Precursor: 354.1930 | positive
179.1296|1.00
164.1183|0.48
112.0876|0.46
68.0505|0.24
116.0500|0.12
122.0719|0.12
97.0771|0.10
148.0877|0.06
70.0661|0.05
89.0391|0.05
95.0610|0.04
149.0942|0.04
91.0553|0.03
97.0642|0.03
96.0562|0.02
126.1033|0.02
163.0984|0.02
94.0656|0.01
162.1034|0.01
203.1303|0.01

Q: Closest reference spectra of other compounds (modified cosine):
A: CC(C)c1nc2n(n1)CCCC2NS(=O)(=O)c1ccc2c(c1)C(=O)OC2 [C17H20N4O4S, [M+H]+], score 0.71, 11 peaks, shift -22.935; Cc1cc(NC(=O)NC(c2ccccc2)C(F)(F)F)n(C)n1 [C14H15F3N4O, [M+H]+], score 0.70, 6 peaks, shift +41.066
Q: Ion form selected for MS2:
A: [M+H]+
Q: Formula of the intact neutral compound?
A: C19H23N5O2
Q: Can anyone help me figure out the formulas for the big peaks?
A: 179.1296 C9H15N4+; 164.1183 C9H14N3+; 116.0500 C8H6N+; 112.0876 C5H10N3+; 68.0505 C4H6N+
Q: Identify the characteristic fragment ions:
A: 91.0553 = benzyl/tropylium
Q: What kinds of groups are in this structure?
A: amide, nitrile, benzene ring
Q: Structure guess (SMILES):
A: N#CCc1ccc(OCC(=O)NC2CCCn3nc(C(C)C)nc32)cc1
Q: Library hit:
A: 2-[4-(cyanomethyl)phenoxy]-N-[2-(propan-2-yl)-5H,6H,7H,8H-[1,2,4]triazolo[1,5-a]pyridin-8-yl]acetamide
Q: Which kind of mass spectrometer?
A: Bruker timsTOF Pro 2
Q: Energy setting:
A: 60 eV
Q: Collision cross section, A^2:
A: 181.5
